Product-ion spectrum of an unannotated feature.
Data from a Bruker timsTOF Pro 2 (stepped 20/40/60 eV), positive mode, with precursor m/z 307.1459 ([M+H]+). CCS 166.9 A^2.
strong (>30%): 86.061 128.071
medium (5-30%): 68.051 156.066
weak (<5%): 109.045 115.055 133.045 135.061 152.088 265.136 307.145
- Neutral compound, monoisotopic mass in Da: 306.1380
- Formula, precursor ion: C16H20FN2O3+
- Assign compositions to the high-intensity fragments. 156.066 C7H10NO3+; 128.071 C6H10NO2+; 86.061 C4H8NO+; 68.051 C4H6N+
- Propose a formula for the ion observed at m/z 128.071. C6H10NO2+
- Loss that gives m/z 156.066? C9H10FN
- What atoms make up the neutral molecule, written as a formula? C16H19FN2O3
- How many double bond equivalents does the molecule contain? 8
- Present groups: amide; alcohol; benzene ring; pyrrolidine; aryl fluoride
- Propose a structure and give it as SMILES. OC1CC(C(=O)NC2(c3ccccc3F)CC2)N(C(C)=O)C1
